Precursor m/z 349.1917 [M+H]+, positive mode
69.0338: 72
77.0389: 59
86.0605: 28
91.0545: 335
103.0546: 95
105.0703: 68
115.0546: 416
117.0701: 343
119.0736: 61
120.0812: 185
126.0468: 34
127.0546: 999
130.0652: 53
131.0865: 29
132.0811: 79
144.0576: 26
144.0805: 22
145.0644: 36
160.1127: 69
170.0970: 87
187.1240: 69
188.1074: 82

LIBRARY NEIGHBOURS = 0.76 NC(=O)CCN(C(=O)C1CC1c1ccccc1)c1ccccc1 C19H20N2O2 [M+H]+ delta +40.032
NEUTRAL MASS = 348.1838
FORMULA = C22H24N2O2
FRAGMENTS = 127.0546 C10H7+, 120.0812 C8H10N+, 117.0701 C9H9+, 115.0546 C9H7+, 91.0545 C7H7+
DIAGNOSTIC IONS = 91.0545 = benzyl/tropylium
NAME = N-[2-(2-oxopyrrolidin-1-yl)-1-phenylethyl]-2-phenylcyclopropane-1-carboxamide
SMILES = O=C(NC(CN1CCCC1=O)c1ccccc1)C1CC1c1ccccc1
INSTRUMENT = Bruker timsTOF Pro 2
COLLISION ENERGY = 60 eV
CCS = 192.4
